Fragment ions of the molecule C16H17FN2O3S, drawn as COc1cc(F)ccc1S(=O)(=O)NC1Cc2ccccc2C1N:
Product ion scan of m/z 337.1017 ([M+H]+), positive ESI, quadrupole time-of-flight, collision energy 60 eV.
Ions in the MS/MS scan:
strong (>30%): 131.073 [C9H9N+]
medium (5-30%): 127.134 141.072 210.118
